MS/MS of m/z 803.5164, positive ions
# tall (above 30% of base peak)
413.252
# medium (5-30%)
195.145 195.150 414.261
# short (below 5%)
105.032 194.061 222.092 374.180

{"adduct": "[2M+Na]+", "formula": "C21H34N4O3", "fragments": "413.252 C21H34N4NaO3+", "smiles": "O1CCN(c2ccccc2CNC(=O)N2CCN(CCOC)C(CC)C2)CC1", "name": "3-ethyl-4-(2-methoxyethyl)-N-{[2-(morpholin-4-yl)phenyl]methyl}piperazine-1-carboxamide", "instrument": "Bruker timsTOF Pro 2", "collision_energy": "60 eV", "ccs": "281.7"}
